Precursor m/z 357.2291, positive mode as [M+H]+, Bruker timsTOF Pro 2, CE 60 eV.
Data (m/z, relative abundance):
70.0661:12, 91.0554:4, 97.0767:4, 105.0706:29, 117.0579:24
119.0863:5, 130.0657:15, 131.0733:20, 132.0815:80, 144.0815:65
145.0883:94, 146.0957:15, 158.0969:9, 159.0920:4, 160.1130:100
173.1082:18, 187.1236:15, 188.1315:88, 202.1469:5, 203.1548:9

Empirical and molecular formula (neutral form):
C20H28N4O2
IHD?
9
Canonical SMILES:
Cc1cccc(N2CCN(Cc3nnc(C4CCCOC4)o3)CC2)c1C
